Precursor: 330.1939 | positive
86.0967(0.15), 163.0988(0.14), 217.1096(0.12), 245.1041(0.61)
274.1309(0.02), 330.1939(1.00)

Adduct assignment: [M+H]+
Molecule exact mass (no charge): 329.1852
Which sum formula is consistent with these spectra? C17H23N5O2
Major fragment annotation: 245.1041 C12H13N4O2+, 217.1096 C11H13N4O+, 163.0988 C8H11N4+, 86.0967 C5H12N+
Name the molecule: N-{1,3-dimethyl-1H-pyrazolo[3,4-b]pyridin-5-yl}-1-(2-methylpropyl)-5-oxopyrrolidine-3-carboxamide
Elucidated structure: C1(C(=O)Nc2cnc3c(c2)c(C)nn3C)CC(=O)N(CC(C)C)C1
Instrument: Bruker timsTOF Pro 2
Which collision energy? 20 eV
CCS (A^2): 186.3
